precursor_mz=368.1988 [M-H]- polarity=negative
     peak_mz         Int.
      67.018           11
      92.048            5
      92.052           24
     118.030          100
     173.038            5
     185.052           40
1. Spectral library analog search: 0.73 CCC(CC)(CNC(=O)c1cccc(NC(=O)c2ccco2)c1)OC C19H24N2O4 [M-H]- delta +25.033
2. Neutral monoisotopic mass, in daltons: 369.2052
3. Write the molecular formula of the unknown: C21H27N3O3
4. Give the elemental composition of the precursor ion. C21H26N3O3-
5. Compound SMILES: CN(C)CC1(CNC(=O)c2ccc(NC(=O)c3ccco3)cc2)CCCC1
6. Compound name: N-{4-[({1-[(dimethylamino)methyl]cyclopentyl}methyl)carbamoyl]phenyl}furan-2-carboxamide
7. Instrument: Bruker timsTOF Pro 2
8. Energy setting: 60 eV
9. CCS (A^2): 205.5
